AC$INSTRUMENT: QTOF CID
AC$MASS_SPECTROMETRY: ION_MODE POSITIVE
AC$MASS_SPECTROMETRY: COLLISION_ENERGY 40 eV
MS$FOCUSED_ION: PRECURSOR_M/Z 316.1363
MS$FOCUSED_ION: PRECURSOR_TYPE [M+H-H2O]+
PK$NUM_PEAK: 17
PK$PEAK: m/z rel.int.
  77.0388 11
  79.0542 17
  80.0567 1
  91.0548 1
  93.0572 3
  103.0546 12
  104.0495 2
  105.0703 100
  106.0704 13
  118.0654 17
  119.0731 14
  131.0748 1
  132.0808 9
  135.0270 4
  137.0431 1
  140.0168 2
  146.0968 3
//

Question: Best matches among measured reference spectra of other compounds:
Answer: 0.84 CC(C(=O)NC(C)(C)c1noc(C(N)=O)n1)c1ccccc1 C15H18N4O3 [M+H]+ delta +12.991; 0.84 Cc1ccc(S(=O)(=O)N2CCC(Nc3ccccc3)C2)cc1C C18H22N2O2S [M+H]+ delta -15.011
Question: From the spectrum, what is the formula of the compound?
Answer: C18H23NO3S
Question: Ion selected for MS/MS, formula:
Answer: C18H22NO2S+
Question: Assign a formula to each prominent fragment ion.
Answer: 118.0654 C8H8N+; 105.0703 C8H9+; 79.0542 C6H7+
Question: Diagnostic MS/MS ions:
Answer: 77.0388 = phenyl
Question: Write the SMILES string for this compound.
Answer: CCC(O)CN(c1ccccc1)S(=O)(=O)c1cc(C)ccc1C
